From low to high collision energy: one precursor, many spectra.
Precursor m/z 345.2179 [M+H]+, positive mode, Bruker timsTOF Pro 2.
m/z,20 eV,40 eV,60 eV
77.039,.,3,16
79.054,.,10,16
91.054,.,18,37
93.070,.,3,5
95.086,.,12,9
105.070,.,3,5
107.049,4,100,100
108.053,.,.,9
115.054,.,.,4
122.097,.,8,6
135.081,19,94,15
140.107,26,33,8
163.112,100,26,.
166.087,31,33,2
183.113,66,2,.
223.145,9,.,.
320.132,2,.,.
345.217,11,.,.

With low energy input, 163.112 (C11H15O+) is the prominent product ion; with high energy input, 107.049 (C7H7O+) is.
Which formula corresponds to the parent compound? C20H28N2O3
Please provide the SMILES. CCOc1ccccc1C(CC)NC(=O)N1CC2C3CCC(O3)C2C1
